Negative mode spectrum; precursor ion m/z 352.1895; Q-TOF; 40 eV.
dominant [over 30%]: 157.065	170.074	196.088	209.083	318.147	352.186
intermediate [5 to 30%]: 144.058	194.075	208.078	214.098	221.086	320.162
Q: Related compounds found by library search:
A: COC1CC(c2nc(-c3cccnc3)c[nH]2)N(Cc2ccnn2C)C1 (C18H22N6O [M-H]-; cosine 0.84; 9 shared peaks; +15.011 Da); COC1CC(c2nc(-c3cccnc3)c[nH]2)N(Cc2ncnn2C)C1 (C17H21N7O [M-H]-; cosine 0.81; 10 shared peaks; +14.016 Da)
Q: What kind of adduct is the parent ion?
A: [M-H]-
Q: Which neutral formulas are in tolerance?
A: C16H32ClNO5 (-0.4 ppm), C18H23N7O (+1.0 ppm), C17H28ClN5O (-4.1 ppm), C14H31N3O5S (-4.7 ppm); 37 CHNOPSFCl formulas within 10 ppm
Q: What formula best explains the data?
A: C18H23N7O
Q: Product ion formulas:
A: 318.147 C17H16N7-, 209.083 C12H9N4-, 196.088 C12H10N3-, 170.074 C10H8N3-, 144.058 C8H6N3-
Q: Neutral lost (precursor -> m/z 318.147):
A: CH6O
Q: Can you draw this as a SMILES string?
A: COC1CC(c2nc(-c3cccnc3)c[nH]2)N(Cc2nnc(C)n2C)C1
